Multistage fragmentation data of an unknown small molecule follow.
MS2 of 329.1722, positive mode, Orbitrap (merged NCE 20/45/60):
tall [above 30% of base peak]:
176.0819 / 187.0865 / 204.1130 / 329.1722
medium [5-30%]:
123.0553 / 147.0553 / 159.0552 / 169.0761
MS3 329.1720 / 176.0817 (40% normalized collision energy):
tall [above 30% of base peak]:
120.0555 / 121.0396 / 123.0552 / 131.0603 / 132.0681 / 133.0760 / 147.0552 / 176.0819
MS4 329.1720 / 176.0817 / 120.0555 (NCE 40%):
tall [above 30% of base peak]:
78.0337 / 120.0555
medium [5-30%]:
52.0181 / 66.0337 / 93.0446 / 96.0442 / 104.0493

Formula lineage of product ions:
C16H21N6O2+, minus C7H11N3O gives C9H10N3O+, minus C3H4O gives C6H6N3+
Q: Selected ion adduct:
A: [M+H]+
Q: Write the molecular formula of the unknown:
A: C16H20N6O2
Q: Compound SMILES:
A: CNC(=O)c1ccn(C2CCCN(c3ccncc3C(N)=O)C2)n1
